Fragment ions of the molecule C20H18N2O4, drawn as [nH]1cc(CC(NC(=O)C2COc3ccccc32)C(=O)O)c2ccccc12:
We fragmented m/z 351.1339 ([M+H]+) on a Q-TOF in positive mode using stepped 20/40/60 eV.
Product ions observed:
mz,intensity,formula
91.055,100,C7H7+
305.129,97,C19H17N2O2+
119.050,89,C8H7O+
130.066,63,C9H8N+
188.071,61,C11H10NO2+
159.092,54,C10H11N2+
146.061,28,C9H8NO+
132.082,23,C9H10N+
170.061,21,C11H8NO+
144.081,18,C10H10N+
118.066,17,C8H8N+
142.066,14,C10H8N+
205.097,13,C11H13N2O2+
115.055,11,C9H7+
143.073,8,C10H9N+
351.135,7,C20H19N2O4+
117.058,7,C8H7N+
333.124,5,C20H17N2O3+
187.086,4,C11H11N2O+
CCS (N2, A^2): 175.2
